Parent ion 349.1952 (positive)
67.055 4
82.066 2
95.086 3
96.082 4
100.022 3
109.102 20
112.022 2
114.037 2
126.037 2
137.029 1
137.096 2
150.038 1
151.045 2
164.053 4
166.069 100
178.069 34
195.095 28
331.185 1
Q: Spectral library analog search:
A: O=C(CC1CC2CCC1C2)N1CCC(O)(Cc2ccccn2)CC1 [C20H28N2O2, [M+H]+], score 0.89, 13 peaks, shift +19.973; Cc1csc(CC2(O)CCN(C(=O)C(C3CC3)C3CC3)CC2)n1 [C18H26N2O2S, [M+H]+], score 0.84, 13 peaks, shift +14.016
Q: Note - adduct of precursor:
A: [M+H]+
Q: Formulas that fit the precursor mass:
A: C17H22F2N6 (+1.5 ppm), C19H28N2O2S (+2.2 ppm), C16H27ClF2N4 (-3.8 ppm); 43 CHNOPSFCl formulas within 10 ppm
Q: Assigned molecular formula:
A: C19H28N2O2S
Q: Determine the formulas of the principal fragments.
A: 195.095 C10H15N2S+; 178.069 C10H12NS+; 166.069 C9H12NS+
Q: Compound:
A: 2-{bicyclo[2.2.1]heptan-2-yl}-1-{4-hydroxy-4-[(4-methyl-1,3-thiazol-2-yl)methyl]piperidin-1-yl}ethan-1-one
Q: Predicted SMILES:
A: Cc1csc(CC2(O)CCN(C(=O)CC3CC4CCC3C4)CC2)n1
Q: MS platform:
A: Bruker timsTOF Pro 2
Q: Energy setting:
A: 40 eV
Q: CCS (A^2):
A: 185.2
